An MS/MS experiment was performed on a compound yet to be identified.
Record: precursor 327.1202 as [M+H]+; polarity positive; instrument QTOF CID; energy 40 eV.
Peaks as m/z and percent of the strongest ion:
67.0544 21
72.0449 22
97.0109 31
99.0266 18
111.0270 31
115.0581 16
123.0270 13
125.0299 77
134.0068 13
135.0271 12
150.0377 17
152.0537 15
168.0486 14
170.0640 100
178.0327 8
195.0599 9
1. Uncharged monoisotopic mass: 326.1123
2. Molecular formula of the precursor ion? C15H23N2O2S2+
3. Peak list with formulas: 170.0640 C8H12NOS+, 150.0377 C8H8NS+, 125.0299 C6H7NS+, 111.0270 C6H7S+, 99.0266 C5H7S+, 97.0109 C5H5S+, 72.0449 C3H6NO+, 67.0544 C5H7+
4. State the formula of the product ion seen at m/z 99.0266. C5H7S+
5. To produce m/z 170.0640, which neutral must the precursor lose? C7H11NOS
6. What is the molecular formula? C15H22N2O2S2
7. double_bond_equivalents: 6
8. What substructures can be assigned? urea, thioether, morpholine, thiophene
9. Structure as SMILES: CSC1CCC(NC(=O)N2CCOC(c3cccs3)C2)C1
